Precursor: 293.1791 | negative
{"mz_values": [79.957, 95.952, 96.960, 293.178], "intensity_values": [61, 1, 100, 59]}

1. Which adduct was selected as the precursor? [M-H]-
2. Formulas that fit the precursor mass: C17H27ClN2 (+0.3 ppm), C14H30O4S (-0.4 ppm), C12H24F2N4O2 (-1.2 ppm), C15H23FN4O (+2.7 ppm), C14H28ClFN2O (-3.5 ppm); 8 CHNOPSFCl formulas within 5 ppm
3. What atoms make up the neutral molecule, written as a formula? C14H30O4S
4. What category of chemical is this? Sulfuric acid esters
5. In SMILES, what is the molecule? CCCCCCCCCCCCCCOS(=O)(=O)O
6. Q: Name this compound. myristyl sulfate
7. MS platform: Orbitrap ID-X, MSn scans merged into one pseudo-MS2
8. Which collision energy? NCE 20/40/45/60 merged
